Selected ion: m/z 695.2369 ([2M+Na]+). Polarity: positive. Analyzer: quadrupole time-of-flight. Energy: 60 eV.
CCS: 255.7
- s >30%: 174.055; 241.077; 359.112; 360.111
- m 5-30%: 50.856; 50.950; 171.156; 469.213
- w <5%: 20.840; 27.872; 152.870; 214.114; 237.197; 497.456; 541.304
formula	C18H16N4O3
smiles	CCn1cc(NC(=O)c2occc2COc2cccc(C#N)c2)cn1
